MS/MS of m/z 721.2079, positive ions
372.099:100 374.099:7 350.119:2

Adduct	[2M+Na]+
Formula	C16H19N3O4S
Instrument	Bruker timsTOF Pro 2
Collision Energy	20 eV
Ccs	249.1
